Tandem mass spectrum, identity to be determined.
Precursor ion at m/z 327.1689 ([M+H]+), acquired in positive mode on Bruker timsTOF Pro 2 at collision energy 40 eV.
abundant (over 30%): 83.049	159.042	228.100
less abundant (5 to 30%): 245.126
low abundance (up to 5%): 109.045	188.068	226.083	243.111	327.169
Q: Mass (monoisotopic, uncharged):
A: 326.1606
Q: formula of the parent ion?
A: C17H22F3N2O+
Q: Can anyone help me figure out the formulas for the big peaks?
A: 245.126 C12H16F3N2+; 228.100 C12H13F3N+; 159.042 C8H6F3+; 109.045 C7H6F+; 83.049 C5H7O+
Q: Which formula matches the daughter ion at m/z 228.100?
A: C12H13F3N+
Q: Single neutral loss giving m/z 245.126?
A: C5H6O
Q: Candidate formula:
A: C17H21F3N2O
Q: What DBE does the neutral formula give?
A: 7
Q: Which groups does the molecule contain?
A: amide, tertiary amine, benzene ring, pyrrolidine, trifluoromethyl
Q: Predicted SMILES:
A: c1cc(C(F)(F)F)ccc1CN1CCC(NC(=O)C2CC2C)C1
